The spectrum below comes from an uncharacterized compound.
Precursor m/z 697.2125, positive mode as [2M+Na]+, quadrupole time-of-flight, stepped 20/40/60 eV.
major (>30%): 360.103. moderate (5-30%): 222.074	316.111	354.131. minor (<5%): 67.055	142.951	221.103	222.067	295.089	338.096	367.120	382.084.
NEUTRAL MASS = 337.1126
FORMULA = C17H17F2NO4
SMILES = O=C(O)C1(C(=O)N2CCC(Oc3cc(F)cc(F)c3)C2)CC=CC1
NAME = 1-[3-(3,5-difluorophenoxy)pyrrolidine-1-carbonyl]cyclopent-3-ene-1-carboxylic acid
